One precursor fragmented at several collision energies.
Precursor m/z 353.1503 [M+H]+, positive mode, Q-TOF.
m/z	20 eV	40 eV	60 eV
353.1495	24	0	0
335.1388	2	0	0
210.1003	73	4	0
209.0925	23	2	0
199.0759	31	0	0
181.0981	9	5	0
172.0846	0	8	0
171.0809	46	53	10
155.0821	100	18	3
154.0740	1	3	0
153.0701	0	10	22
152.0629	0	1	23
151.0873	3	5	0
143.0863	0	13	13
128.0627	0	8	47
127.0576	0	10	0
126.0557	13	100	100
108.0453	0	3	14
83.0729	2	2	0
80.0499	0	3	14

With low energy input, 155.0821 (C7H11N2O2+) is the prominent product ion; with high energy input, 126.0557 (C6H8NO2+) is.
Q: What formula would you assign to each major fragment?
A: 210.1003 C10H14N2O3+, 209.0925 C10H13N2O3+, 199.0759 C13H11O2+, 171.0809 C12H11O+, 155.0821 C7H11N2O2+, 153.0701 C12H9+, 152.0629 C12H8+, 143.0863 C11H11+
Q: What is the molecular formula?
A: C20H20N2O4
Q: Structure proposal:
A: CC(Oc1cccc2ccccc12)C(=O)N1CC(c2cc(CO)on2)C1
